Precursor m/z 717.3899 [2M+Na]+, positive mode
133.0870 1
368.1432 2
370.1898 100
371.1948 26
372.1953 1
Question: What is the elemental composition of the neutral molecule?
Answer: C19H26FN3O2
Question: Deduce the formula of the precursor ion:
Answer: C38H52F2N6NaO4+
Question: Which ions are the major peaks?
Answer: 370.1898 C19H26FN3NaO2+
Question: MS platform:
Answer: Bruker timsTOF Pro 2
Question: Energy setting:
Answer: 40 eV
Question: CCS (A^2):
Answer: 261.6
